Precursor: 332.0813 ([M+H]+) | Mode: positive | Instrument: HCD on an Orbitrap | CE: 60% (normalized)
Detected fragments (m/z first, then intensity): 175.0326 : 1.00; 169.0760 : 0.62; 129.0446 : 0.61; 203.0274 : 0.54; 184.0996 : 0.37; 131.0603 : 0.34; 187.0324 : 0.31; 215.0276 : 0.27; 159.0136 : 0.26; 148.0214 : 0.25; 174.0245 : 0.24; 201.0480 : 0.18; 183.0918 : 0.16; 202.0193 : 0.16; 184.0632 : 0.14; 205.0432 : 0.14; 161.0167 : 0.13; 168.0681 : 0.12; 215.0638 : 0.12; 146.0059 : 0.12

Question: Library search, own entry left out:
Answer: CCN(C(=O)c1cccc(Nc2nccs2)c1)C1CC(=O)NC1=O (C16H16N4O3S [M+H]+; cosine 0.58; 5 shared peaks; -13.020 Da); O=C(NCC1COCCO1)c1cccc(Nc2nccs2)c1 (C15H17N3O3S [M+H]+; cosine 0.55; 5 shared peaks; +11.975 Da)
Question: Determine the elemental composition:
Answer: C14H13N5O3S
Question: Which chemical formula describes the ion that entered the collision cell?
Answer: C14H14N5O3S+
Question: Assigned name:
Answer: ethyl 5-[(2-amino-2-oxoethyl)sulfanyl][1,2,3]triazolo[1,5-a]quinazoline-3-carboxylate
Question: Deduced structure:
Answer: CCOC(=O)c1nnn2c1nc(SCC(N)=O)c1ccccc12
